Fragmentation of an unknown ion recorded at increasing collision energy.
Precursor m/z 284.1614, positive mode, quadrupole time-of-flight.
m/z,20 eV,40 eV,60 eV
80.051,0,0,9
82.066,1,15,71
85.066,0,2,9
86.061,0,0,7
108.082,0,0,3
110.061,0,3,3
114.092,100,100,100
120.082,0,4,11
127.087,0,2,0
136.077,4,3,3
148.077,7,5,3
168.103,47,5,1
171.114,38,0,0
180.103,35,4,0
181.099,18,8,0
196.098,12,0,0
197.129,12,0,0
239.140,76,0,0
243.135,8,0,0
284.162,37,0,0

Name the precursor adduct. [M+H]+
Main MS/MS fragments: 239.140 C12H19N2O3+; 197.129 C10H17N2O2+; 196.098 C10H14NO3+; 181.099 C9H13N2O2+; 180.103 C10H14NO2+; 171.114 C8H15N2O2+; 168.103 C9H14NO2+; 120.082 C8H10N+
What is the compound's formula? C13H21N3O4
SMILES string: COCC1(C(N)=O)CCCN1C(=O)C1CN(C(C)=O)C1
Identified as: 1-(1-acetylazetidine-3-carbonyl)-2-(methoxymethyl)pyrrolidine-2-carboxamide
